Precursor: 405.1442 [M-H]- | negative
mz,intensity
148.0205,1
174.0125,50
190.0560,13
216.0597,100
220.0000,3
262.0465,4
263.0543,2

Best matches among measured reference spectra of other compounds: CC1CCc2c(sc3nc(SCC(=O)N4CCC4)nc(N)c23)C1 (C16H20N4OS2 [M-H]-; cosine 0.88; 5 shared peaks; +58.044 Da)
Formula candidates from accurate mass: C17H20F2N8S (+3.7 ppm), C19H26N4O2S2 (+4.3 ppm), C18H30O6S2 (+7.6 ppm), C12H29ClFN6O2PS (+7.9 ppm); 159 CHNOPSFCl formulas within 10 ppm
Best-fit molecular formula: C19H26N4O2S2
Can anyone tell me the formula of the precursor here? C19H25N4O2S2-
Product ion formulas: 216.0597 C11H10N3S-, 190.0560 C10H10N2S-, 174.0125 C8H4N3S-
Canonical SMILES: CC1CCc2c(sc3nc(SCC(=O)N4CC(C)OC(C)C4)nc(N)c23)C1
MS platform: Bruker timsTOF Pro 2
Collision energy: 60 eV
Collision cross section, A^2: 212.6
